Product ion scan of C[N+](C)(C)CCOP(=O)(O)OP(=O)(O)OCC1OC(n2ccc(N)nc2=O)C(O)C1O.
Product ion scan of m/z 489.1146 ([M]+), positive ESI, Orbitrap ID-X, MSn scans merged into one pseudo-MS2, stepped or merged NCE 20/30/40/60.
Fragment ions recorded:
184.073 100 C5H15NO4P+
86.096 57 C5H12N+
264.039 49 C5H16NO7P2+
125.000 42 C2H6O4P+
98.984 25 H4O4P+
71.073 13 C4H9N+
45.033 10 C2H5O+
60.081 8 C3H10N+
